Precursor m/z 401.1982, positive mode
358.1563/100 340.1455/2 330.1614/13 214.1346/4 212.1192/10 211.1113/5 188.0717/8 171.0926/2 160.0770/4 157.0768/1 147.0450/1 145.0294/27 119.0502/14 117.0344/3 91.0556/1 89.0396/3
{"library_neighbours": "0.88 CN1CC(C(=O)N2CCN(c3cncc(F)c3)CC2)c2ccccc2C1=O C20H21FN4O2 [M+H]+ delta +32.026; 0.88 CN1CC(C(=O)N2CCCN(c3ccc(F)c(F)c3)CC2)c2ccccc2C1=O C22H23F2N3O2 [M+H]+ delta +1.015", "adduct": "[M+H]+", "formula": "C24H24N4O2", "rdbe": "15", "groups": "amide; lactam; benzene ring; pyridine; piperazine", "smiles": "CN1CC(C(=O)N2CCN(c3cncc4ccccc34)CC2)c2ccccc2C1=O", "instrument": "Bruker timsTOF Pro 2", "collision_energy": "40 eV", "ccs": "185.8"}
